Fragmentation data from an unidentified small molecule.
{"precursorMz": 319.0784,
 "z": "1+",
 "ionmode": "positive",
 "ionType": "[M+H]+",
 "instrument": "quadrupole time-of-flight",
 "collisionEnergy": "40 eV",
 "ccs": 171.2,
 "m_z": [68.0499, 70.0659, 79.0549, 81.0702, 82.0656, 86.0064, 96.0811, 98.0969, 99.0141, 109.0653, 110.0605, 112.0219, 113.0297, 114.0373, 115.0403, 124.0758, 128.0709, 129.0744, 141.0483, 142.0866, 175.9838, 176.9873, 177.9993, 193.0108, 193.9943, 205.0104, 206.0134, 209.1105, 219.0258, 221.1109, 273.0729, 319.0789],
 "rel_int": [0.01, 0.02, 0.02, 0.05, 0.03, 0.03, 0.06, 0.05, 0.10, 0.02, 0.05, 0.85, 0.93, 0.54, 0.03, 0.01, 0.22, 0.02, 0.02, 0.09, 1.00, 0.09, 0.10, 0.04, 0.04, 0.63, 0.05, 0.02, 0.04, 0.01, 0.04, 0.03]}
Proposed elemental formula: C12H18N2O4S2
Molecular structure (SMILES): C(=O)(O)C1CCC(C)N(S(=O)(=O)c2cnc(CC)s2)C1
